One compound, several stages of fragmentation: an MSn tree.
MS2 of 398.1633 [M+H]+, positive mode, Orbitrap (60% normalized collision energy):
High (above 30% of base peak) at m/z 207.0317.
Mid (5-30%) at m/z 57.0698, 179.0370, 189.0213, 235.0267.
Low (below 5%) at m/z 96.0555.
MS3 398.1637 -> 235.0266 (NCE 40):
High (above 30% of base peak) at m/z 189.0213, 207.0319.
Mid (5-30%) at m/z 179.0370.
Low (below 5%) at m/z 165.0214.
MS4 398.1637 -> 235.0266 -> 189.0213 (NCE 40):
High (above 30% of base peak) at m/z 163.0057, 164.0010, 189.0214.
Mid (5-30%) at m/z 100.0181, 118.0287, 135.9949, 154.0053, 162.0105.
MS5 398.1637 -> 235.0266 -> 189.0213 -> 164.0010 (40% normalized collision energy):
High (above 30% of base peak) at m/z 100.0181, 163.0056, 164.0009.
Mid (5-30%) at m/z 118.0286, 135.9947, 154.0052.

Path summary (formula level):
C22H25ClN3O2+ -(C11H17N)-> C11H8ClN2O2+ -(CH2O2)-> C10H6ClN2+
1. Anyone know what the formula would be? C22H24ClN3O2
2. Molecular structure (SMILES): Cc1cccc(NC(=O)CCc2nc3cc(Cl)ccc3n(CC(C)C)c2=O)c1
